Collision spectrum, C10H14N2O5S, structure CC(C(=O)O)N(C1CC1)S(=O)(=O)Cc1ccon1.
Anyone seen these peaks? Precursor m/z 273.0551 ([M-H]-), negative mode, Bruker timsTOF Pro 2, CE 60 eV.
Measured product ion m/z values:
below 5%: 82.0279 [C4H4NO-],94.0309 [C5H4NO-],96.0441 [C5H6NO-],108.0432,122.0245,128.0698 [C6H10NO2-],136.0391. 5-30%: 63.9620 [O2S-],68.0146 [C3H2NO-],73.0306 [C3H5O2-],108.0465 [C6H6NO-]. above 30% of base peak: 79.9571 [O3S-].
